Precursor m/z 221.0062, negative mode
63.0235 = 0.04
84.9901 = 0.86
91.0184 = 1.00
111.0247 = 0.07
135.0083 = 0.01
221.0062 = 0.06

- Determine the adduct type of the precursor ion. [M-H]-
- So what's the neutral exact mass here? 222.0140
- Formula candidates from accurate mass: C8H5F3O4 (-2.3 ppm), C11H4F2O3 (+2.8 ppm), C7H3FN6S (+4.9 ppm); 10 CHNOPSFCl formulas within 5 ppm
- Empirical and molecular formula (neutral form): C8H5F3O4
- Identify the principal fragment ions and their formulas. 91.0184 C6H3O-; 84.9901 CF3O-; 63.0235 C5H3-
- Any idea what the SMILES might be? O=C(O)c1cc(O)cc(OC(F)(F)F)c1
- Identify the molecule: 3-hydroxy-5-(trifluoromethoxy)benzoic acid
- Instrument: Orbitrap ID-X
- Which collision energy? 30% (normalized)
